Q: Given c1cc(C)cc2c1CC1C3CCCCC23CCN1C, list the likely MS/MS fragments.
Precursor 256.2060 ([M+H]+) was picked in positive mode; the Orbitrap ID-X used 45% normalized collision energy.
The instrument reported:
Peak: 44.0495 / 23 C2H6N+; Peak: 131.0854 / 57 C10H11+; Peak: 143.0855 / 40 C11H11+; Peak: 155.0854 / 81 C12H11+; Peak: 157.1011 / 19 C12H13+; Peak: 197.1323 / 100 C15H17+; Peak: 199.1479 / 38 C15H19+; Peak: 256.2057 / 87 C18H26N+
